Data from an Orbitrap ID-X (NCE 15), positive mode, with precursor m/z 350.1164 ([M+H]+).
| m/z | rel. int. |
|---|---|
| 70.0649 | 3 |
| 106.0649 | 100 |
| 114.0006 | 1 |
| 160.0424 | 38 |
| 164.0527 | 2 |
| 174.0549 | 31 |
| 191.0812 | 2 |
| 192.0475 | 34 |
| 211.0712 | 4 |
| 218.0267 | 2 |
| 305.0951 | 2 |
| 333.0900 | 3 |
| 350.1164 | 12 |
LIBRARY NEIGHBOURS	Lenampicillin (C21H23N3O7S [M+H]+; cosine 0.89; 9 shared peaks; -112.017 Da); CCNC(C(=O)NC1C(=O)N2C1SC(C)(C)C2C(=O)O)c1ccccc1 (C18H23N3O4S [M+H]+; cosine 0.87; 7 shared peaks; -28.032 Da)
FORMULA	C16H19N3O4S
PRECURSOR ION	C16H20N3O4S+
RDBE	9
NP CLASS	Amino acids and Peptides > β-lactams > Penicillins
NAME	Ampicillin
SMILES	CC1(C)SC2C(NC(=O)C(N)c3ccccc3)C(=O)N2C1C(=O)O
